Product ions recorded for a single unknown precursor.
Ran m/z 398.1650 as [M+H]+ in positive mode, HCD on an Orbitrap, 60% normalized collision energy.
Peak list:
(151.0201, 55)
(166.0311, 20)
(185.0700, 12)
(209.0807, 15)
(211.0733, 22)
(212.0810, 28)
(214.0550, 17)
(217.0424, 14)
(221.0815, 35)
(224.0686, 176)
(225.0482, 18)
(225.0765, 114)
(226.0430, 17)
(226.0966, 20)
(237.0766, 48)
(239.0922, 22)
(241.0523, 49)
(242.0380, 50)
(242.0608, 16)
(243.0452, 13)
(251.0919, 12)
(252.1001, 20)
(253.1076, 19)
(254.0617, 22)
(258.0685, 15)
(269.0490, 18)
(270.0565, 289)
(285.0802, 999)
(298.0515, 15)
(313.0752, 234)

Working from [M+H]+: M = 398.1650 - 1.0073 = 397.1577 Da.
The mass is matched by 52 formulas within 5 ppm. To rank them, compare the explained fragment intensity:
C20H23N5O2S +1.2 ppm, 96%
C12H27N7O4S2 +2.8 ppm, 78%
C11H25FN9O2PS +0.9 ppm, 75%
C12H24F5N5O2S +1.6 ppm, 72%
C16H28FNO7S +1.7 ppm, 71%
Since C20H23N5O2S explains more fragment intensity than any rival, it was chosen (+1.2 ppm, RDBE 12).
Consistent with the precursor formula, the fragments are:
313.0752 C15H13N4O2S+, loss of piperidine (C5H11N)
285.0802 C14H13N4OS+, loss of C6H11NO
242.0380 C12H8N3OS+, loss of C8H16N2O
237.0766 C13H9N4O+, loss of C7H15NOS
225.0765 C12H9N4O+, loss of C8H15NOS
These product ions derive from COc1ccccc1-n1ncc2c(C)nnc(SCC(=O)N3CCCCC3)c21, molecular formula C20H23N5O2S.
